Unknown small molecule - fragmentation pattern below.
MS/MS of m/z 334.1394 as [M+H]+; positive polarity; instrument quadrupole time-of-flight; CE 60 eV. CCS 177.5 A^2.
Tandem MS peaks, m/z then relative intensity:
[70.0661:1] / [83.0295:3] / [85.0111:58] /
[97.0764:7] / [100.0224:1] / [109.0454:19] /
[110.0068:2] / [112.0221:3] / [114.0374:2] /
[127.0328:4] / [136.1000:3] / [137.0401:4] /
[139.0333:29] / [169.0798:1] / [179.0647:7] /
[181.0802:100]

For [M+H]+ the neutral molecule weighs 334.1394 - 1.0073 = 333.1321.
Elemental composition C17H20FN3OS (+3.0 ppm, RDBE 9), picked from 54 formulas within 10 ppm.
What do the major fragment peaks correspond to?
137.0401 C8H6FO+, loss of C9H15N3S
127.0328 C5H7N2S+, loss of C12H14FNO
109.0454 C7H6F+, loss of C10H15N3OS; fluorobenzyl
Fragment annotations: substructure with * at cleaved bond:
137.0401 *C(=O)c1cc(F)ccc1C
127.0328 *NCCc1csc(*)n1
109.0454 *c1cc(F)ccc1C
The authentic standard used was 5-fluoro-2-methyl-N-{2-[2-(pyrrolidin-1-yl)-1,3-thiazol-4-yl]ethyl}benzamide, C17H20FN3OS, SMILES c1cc(C)c(C(=O)NCCc2csc(N3CCCC3)n2)cc1F.
